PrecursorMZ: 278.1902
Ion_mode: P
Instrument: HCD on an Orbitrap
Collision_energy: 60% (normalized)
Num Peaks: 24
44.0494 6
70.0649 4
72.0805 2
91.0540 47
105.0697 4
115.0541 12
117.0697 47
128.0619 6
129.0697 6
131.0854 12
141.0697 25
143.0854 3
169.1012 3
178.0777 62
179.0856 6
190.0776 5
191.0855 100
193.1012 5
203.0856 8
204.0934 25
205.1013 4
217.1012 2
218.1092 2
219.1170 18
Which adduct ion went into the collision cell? [M+H]+
Enter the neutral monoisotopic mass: 277.1830
Formula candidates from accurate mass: C20H23N (-0.5 ppm), C10H21F2N7 (+1.0 ppm), C12H27N3O2S (+1.9 ppm), C17H24FNO (-4.6 ppm)
What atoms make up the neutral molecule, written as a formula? C20H23N
Compound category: Benzenoids > Anthracenes
State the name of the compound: maprotiline
Top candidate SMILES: CNCCCC12CCC(c3ccccc31)c1ccccc12
